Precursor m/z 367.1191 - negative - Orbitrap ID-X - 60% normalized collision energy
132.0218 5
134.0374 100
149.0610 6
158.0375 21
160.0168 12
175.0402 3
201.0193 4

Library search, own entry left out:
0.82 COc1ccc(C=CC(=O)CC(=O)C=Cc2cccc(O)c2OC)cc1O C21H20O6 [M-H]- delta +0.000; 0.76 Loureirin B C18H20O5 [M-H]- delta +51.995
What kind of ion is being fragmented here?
[M-H]-
Neutral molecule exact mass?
368.1260
Formulas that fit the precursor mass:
C21H20O6 (+1.1 ppm), C14H17F5N4O2 (-2.1 ppm), C14H23ClF2N4OS (+4.0 ppm); 51 CHNOPSFCl formulas within 5 ppm
What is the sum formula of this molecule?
C21H20O6
